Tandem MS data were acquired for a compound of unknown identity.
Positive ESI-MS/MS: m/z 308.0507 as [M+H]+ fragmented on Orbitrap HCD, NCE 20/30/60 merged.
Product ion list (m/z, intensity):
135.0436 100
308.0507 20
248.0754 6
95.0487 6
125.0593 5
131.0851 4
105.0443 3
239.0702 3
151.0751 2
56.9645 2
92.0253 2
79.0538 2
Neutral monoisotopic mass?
307.0434
Formula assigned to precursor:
C15H15ClNO2S+
Assign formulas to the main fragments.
135.0436 C8H7O2+; 95.0487 C6H7O+
Deduce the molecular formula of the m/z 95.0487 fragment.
C6H7O+
The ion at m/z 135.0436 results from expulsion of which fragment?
C7H8ClNS
Substructure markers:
135.0436 = methylenedioxybenzyl or methoxybenzoyl
What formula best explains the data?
C15H14ClNO2S
What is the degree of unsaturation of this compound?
9
Anyone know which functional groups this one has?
amide; methoxy; benzene ring; thiophene; aryl chloride
Elucidated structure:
c1(C(=O)N2CCc3sc(Cl)cc3C2)ccc(OC)cc1
